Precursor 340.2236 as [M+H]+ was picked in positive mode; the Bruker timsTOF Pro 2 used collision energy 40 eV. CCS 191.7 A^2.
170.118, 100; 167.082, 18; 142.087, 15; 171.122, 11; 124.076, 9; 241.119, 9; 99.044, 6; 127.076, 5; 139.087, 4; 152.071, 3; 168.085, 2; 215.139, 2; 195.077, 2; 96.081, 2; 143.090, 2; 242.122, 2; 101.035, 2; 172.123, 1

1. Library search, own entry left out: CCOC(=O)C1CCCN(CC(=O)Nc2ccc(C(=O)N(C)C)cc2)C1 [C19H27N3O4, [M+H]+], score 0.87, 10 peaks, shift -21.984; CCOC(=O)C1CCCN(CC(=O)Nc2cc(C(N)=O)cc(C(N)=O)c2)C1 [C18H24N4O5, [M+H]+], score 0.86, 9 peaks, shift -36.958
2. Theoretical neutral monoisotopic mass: 339.2158
3. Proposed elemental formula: C17H29N3O4
4. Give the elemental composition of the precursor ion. C17H30N3O4+
5. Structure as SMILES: O(CC)C(=O)C1CCCN(CC(=O)NC(=O)NC2CCCCC2)C1
